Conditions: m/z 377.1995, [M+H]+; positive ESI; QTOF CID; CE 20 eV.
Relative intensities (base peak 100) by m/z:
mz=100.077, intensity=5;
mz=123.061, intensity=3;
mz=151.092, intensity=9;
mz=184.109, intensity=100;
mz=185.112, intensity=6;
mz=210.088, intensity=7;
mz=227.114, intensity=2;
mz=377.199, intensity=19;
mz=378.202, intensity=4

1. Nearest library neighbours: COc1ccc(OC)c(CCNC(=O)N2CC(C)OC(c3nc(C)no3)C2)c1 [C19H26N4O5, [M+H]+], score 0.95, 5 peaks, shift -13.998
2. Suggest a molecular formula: C19H25FN4O3
3. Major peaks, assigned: 210.088 C9H12N3O3+, 151.092 C10H12F+, 100.077 C5H10NO+
4. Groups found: urea, benzene ring, morpholine, aryl fluoride
5. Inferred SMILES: Cc1noc(C2CN(C(=O)NC(C)Cc3ccc(F)cc3C)CC(C)O2)n1
